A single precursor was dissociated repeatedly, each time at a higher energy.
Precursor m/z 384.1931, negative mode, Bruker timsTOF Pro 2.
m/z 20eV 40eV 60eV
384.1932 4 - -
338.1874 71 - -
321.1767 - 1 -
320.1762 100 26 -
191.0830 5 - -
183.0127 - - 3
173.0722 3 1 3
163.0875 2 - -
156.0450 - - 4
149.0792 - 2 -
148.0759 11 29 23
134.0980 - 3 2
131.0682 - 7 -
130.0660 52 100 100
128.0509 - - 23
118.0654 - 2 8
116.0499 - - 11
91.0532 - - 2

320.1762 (C20H22N3O-) is most intense at low collision energy but is overtaken by 130.0660 (C9H8N-) at high collision energy.
Question: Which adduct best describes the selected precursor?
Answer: [M+HCOO]-
Question: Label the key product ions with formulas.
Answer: 338.1874 C20H24N3O2-; 320.1762 C20H22N3O-; 148.0759 C9H10NO-; 130.0660 C9H8N-; 128.0509 C9H6N-; 116.0499 C8H6N-
Question: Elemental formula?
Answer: C20H25N3O2
Question: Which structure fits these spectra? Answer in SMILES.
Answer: CC(C)C(CNC(=O)NC1c2ccccc2CC1O)c1cccnc1
